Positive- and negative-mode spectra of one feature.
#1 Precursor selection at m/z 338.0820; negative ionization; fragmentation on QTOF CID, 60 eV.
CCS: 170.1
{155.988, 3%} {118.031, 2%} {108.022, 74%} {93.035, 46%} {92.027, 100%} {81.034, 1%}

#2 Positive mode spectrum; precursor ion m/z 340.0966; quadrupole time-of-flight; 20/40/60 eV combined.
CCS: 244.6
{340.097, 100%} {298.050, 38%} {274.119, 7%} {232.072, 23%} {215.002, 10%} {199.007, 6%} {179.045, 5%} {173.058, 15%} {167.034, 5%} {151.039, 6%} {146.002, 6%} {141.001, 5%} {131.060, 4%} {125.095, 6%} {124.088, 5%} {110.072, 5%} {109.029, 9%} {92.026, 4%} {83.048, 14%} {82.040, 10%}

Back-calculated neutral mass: 339.0893 from 338.0820 as [M-H]-, 339.0893 from 340.0966 as [M+H]+.
- Which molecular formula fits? C14H17N3O5S
- Base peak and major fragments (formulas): from the [M-H]- precursor, 93.035 C6H5O-
- Record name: 2-(4-{[1-(propan-2-yl)-1H-pyrazol-3-yl]sulfamoyl}phenoxy)acetic acid
- Structure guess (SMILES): CC(C)n1ccc(NS(=O)(=O)c2ccc(OCC(=O)O)cc2)n1
